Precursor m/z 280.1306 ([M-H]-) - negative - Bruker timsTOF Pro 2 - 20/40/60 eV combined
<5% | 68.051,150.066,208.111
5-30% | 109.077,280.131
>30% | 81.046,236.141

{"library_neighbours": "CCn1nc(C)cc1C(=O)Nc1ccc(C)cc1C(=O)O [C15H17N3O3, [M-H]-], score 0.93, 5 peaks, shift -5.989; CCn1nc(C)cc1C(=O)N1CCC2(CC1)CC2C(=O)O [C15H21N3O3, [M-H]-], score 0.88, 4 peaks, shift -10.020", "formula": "C13H19N3O4", "smiles": "CCn1nc(C)cc1C(=O)N1CCOCC1CC(=O)O"}
